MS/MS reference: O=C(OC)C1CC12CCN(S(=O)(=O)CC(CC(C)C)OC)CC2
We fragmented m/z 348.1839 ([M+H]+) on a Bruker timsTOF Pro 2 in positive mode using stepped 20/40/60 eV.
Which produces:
79.055:9[C6H7+] 81.070:15[C6H9+] 83.086:38[C6H11+] 93.071:9[C7H9+] 95.086:13[C7H11+] 109.065:28[C7H9O+] 110.097:9[C7H12N+] 121.065:6[C8H9O+] 138.092:100[C8H12NO+] 170.118:52[C9H16NO2+] 176.074:10[C7H14NO2S+] 184.043:9[C8H10NO2S+] 188.075:57[C8H14NO2S+] 208.101:22[C8H18NO3S+] 220.101:6[C9H18NO3S+] 220.170:9 252.196:9 284.132:30[C14H22NO3S+] 316.158:48[C15H26NO4S+] 348.184:9[C16H30NO5S+]
